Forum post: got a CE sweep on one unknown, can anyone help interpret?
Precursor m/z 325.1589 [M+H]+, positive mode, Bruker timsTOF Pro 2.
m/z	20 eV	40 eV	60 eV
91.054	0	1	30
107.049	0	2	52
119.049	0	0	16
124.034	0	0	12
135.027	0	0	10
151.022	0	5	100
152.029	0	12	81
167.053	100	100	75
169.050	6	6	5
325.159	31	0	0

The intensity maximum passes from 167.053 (C9H11OS+) at low energy to 151.022 (C8H7OS+) at high energy.
{"fragments": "167.053 C9H11OS+, 152.029 C8H8OS+, 151.022 C8H7OS+, 135.027 C8H7S+, 124.034 C7H8S+, 119.049 C8H7O+, 107.049 C7H7O+, 91.054 C7H7+", "formula": "C16H24N2O3S", "smiles": "COc1cc(CN(C)C(=O)NCC2CCCO2)ccc1SC"}
